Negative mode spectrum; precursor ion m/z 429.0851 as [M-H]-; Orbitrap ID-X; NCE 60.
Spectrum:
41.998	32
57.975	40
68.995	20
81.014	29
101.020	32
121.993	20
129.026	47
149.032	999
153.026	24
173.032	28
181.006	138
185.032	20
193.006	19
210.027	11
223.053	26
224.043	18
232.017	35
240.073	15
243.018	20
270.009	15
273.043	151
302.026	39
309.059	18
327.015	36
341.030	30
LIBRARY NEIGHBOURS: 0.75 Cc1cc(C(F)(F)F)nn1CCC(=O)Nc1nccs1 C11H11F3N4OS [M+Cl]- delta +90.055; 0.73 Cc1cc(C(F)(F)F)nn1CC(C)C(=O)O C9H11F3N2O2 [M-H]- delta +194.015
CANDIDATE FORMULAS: C17H17F3N4O4S (+0.3 ppm), C21H22Cl2F2O3 (+2.3 ppm), C14H24ClFN4O4S2 (+2.8 ppm), C21H25Cl2FO2S (-2.9 ppm), C18H18F4N4S2 (+3.4 ppm); 153 CHNOPSFCl formulas within 5 ppm
FORMULA: C17H17F3N4O4S
SMILES: Cc1[nH]nc(C(F)(F)F)c1Cc1sc2c(c1C(=O)O)c(=O)n(C)c(=O)n2C(C)C
